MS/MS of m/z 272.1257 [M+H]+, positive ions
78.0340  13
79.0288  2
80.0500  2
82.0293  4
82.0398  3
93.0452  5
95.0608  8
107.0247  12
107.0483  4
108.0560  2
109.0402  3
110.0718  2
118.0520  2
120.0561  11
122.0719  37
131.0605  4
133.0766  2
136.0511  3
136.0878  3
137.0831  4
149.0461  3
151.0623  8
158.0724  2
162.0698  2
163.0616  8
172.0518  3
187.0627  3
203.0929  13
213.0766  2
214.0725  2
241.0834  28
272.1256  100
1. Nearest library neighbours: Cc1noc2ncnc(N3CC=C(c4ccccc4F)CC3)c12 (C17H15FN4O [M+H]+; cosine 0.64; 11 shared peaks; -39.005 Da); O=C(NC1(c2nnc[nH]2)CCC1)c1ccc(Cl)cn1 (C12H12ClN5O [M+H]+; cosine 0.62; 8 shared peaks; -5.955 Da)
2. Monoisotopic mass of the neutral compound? 271.1182
3. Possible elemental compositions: C12H13N7O (+1.0 ppm), C9H14FN7O2 (-3.2 ppm), C10H18N5O2P (-5.1 ppm), C8H21N3O5S (-6.5 ppm), C8H19ClFN5O2 (-10.0 ppm); 23 CHNOPSFCl formulas within 10 ppm
4. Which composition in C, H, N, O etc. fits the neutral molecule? C12H13N7O
5. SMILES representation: Cc1noc2ncnc(N3CCCC3c3ncn[nH]3)c12
6. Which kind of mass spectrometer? Bruker timsTOF Pro 2
7. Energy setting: stepped 20/40/60 eV
8. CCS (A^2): 157.5
